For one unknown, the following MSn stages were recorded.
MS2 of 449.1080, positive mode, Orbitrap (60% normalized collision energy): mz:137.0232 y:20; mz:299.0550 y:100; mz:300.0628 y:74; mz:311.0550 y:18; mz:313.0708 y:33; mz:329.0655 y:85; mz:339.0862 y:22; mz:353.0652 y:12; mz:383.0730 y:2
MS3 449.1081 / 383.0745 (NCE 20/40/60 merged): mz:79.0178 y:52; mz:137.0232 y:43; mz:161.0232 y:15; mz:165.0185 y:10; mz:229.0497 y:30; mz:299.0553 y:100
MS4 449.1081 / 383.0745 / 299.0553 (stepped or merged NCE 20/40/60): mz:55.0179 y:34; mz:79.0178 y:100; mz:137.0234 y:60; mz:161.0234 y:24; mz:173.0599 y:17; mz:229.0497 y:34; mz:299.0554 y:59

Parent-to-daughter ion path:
C21H21O11+, minus CH6O3 gives C20H15O8+, minus C4H4O2 gives C16H11O6+
Adduct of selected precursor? [M+H]+. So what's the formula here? C21H20O11. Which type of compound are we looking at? Phenylpropanoids and polyketides > Flavonoids > Flavonoid glycosides. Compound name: Orientin. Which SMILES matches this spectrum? O=c1cc(-c2ccc(O)c(O)c2)oc2c(C3OC(CO)C(O)C(O)C3O)c(O)cc(O)c12. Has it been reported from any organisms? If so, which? Passiflora incarnata, Vitex polygama, Trollius chinensis, Retama sphaerocarpa and others.
